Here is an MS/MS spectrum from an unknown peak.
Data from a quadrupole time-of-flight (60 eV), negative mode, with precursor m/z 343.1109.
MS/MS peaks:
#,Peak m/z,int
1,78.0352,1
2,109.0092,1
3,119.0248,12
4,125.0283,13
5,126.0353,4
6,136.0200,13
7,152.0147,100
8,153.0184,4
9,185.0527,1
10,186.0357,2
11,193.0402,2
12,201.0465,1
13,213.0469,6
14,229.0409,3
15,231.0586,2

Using [M-H]-, the arithmetic 343.1109 + 1.0073 gives 344.1182 Da for M.
There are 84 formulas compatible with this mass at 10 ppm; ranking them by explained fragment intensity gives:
C18H17FN2O4 +2.7 ppm, 98%
C16H14F2N6O -4.5 ppm, 96%
C14H16N8OS +4.1 ppm, 95%
C18H20N2O3S -3.7 ppm, 91%
C14H22ClN4O2P +3.7 ppm, 85%
Consensus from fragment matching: C18H17FN2O4 (+2.7 ppm error, RDBE 11).
The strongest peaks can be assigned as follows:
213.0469 C12H6FN2O-, loss of C6H10O3
136.0200 C7H3FNO-, loss of C11H13NO3
125.0283 C6H4FNO-, loss of C12H12NO3
119.0248 C6H3N2O-, loss of C12H13FO3
It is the C18H17FN2O4 compound drawn as O=C(O)c1cncc(C(=O)Nc2ccc(F)cc2OC2CCCC2)c1.
